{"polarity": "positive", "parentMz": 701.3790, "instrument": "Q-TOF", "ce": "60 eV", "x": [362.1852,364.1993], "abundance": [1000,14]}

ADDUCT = [2M+Na]+
FORMULA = C20H25N3O2
